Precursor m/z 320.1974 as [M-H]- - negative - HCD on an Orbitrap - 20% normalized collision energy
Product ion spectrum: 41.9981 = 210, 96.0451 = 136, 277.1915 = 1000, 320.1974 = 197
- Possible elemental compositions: C12H28ClN7O (+0.9 ppm), C11H28N7O2P (+1.5 ppm), C17H27N3O3 (-1.8 ppm), C17H30ClF2N (+3.7 ppm), C10H27N9OS (-3.9 ppm); 7 CHNOPSFCl formulas within 5 ppm
- Molecular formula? C17H27N3O3
- Note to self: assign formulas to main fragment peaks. 96.0451 C5H6NO-; 41.9981 CNO-
- Compound: 4-cyclohexyl-N-[(1-ethyl-2,4-dioxo-1,2,3,4-tetrahydropyrimidin-5-yl)methyl]butanamide
- Suggested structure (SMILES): C1CCCC(CCCC(=O)NCc2cn(CC)c(=O)[nH]c2=O)C1
